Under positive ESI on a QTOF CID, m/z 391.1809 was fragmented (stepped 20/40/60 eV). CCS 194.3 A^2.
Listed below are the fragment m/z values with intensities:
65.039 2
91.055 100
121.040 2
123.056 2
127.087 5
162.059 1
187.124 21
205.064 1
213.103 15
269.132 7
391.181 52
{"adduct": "[M+H]+", "formula": "C19H26N4O3S", "smiles": "CCc1c(C(=O)NCC2CCCN2S(C)(=O)=O)cnn1Cc1ccccc1"}
